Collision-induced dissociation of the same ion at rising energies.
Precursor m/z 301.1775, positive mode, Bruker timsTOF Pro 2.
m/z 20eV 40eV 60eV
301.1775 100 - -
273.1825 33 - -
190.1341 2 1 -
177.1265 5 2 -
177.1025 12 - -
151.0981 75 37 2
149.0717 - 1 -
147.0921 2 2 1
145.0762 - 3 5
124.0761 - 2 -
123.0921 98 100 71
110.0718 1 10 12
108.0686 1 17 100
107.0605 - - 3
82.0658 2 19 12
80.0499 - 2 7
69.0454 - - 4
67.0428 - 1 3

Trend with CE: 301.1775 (C15H21N6O+) dominant early, 108.0686 (C6H8N2+) dominant late.
1. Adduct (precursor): [M+H]+
2. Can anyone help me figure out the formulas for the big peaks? 273.1825 C14H21N6+; 177.1025 C10H13N2O+; 151.0981 C7H11N4+; 123.0921 C7H11N2+; 110.0718 C5H8N3+; 108.0686 C6H8N2+; 82.0658 C5H8N+
3. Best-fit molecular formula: C15H20N6O
4. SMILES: CCc1cnccc1NC(=O)C1Cn2c(C)nnc2CN1C
